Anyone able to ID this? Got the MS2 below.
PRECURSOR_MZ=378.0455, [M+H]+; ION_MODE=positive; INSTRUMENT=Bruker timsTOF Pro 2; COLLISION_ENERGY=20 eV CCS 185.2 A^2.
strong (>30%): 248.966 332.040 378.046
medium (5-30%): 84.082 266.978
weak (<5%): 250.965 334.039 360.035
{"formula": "C16H16BrN3O3", "groups": "carboxylic acid, amide, benzene ring, piperidine, imidazole, aryl bromide", "smiles": "O=C(O)C1CCCCN1C(=O)c1cn(-c2ccc(Br)cc2)cn1"}
